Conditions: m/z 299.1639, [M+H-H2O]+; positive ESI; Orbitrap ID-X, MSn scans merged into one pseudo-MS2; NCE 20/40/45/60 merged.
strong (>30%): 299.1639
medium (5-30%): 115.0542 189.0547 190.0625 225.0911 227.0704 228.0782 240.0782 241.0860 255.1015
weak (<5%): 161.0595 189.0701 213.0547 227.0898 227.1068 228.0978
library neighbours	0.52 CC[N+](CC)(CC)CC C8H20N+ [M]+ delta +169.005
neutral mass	316.1675
candidate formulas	C9H22F2N6O4 (+0.4 ppm), C19H24O4 (-0.9 ppm), C10H26FN4O4P (-1.2 ppm), C12H21FN6O3 (+4.0 ppm), C16H25FO5 (-4.5 ppm); 17 CHNOPSFCl formulas within 5 ppm
formula	C19H24O4
precursor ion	C19H23O3+
np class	Polyketides / Aromatic polyketides
name	6-[(3E,5E,7S)-5,7-dimethyl-2-oxonona-3,5-dienyl]-2,4-dihydroxy-3-methylbenzaldehyde
smiles	C(=O)(C=CC(C)=CC(C)CC)Cc1cc(O)c(C)c(O)c1C=O
main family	Trichocomaceae
